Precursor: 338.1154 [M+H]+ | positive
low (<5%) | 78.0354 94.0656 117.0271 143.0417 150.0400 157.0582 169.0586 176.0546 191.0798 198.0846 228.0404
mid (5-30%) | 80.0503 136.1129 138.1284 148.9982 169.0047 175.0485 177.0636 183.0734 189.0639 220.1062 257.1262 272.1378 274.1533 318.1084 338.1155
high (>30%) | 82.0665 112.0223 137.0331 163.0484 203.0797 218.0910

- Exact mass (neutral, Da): 337.1072
- Possible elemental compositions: C9H22Cl2FN5O3 (-0.7 ppm), C13H18F3N3O2S (+2.8 ppm), C13H24NO5PS (-9.4 ppm); 71 CHNOPSFCl formulas within 10 ppm
- Formula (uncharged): C13H18F3N3O2S
- Structural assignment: CC1(S(=O)(=O)N2CCC(c3ncc(C(F)(F)F)[nH]3)CC2)CC1
- Instrument: Bruker timsTOF Pro 2
- Which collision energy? 40 eV
- CCS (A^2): 169.8
